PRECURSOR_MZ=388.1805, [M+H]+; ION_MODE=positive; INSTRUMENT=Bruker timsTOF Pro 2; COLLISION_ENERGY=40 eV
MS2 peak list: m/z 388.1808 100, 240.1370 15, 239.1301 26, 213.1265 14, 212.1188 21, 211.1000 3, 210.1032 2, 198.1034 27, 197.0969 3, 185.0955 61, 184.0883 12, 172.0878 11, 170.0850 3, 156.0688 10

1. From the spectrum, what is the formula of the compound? C19H25N5O2S
2. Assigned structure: O=S(=O)(N1CCCCC1)N1CCN(c2ccnc(-c3ccccc3)n2)CC1
